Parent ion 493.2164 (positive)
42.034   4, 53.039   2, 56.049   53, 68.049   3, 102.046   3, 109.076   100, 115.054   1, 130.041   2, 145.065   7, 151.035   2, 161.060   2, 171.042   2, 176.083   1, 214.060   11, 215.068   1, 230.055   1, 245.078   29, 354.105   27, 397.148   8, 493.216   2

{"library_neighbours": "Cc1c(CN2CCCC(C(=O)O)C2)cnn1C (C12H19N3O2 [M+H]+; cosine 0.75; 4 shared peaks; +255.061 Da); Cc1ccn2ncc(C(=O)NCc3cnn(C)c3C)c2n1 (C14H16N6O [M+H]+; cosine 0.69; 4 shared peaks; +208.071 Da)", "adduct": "[M+H]+", "formula": "C23H27F3N6O3", "groups": "amide; methoxy; benzene ring; pyrazole; trifluoromethyl", "smiles": "COc1ccc(C2CC(C(F)(F)F)n3ncc(C(=O)N(C)Cc4cnn(C)c4C)c3N2)cc1OC", "instrument": "Orbitrap ID-X, MSn scans merged into one pseudo-MS2", "collision_energy": "NCE 15/20/40/60 merged"}
